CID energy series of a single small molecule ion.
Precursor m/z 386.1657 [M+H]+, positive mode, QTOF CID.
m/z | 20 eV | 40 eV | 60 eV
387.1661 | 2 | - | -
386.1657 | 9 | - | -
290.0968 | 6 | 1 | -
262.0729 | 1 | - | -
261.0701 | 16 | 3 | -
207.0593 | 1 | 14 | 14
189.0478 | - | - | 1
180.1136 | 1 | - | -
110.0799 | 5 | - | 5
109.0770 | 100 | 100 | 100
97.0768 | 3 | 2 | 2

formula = C19H23N5O2S
smiles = Cc1c(CNC(=O)CCn2cnc3sc4c(c3c2=O)CCCC4)cnn1C
